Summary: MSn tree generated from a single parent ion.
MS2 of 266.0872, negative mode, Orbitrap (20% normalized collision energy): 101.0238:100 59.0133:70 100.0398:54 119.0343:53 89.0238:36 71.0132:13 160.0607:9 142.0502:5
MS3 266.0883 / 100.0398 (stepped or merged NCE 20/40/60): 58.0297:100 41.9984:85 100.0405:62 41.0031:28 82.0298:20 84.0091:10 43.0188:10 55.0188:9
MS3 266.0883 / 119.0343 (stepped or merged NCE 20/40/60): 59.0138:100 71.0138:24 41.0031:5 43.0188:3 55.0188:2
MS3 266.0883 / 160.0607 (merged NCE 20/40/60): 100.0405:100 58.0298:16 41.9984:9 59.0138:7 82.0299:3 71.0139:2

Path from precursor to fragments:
C9H16NO8-, minus C5H10O6 gives C4H6NO2-
C9H16NO8-, minus C5H9NO4 gives C4H7O4-
C9H16NO8-, minus C3H6O4 gives C6H10NO4-
1. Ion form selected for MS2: [M+HCOO]-
2. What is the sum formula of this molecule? C8H15NO6
3. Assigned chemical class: Organic oxygen compounds / Organooxygen compounds
4. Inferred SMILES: CC(=O)NC(C=O)C(O)C(O)C(O)CO
